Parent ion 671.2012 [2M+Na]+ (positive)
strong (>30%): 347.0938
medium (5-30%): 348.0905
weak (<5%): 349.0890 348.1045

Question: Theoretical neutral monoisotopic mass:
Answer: 324.1045
Question: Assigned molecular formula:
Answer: C17H16N4OS
Question: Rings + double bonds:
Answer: 12
Question: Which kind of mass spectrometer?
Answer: Bruker timsTOF Pro 2
Question: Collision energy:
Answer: 40 eV
Question: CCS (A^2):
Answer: 232.0
